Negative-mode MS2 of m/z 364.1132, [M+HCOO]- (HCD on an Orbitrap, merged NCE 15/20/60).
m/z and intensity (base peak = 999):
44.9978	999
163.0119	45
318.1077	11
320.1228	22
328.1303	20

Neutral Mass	319.1144
Precursor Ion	C14H17F3N3O5-
Fragments	163.0119 C5H2F3N2O-
Formula	C13H16F3N3O3
Smiles	C1CC(C(=O)NCCn2nc(C(F)(F)F)ccc2=O)CCO1
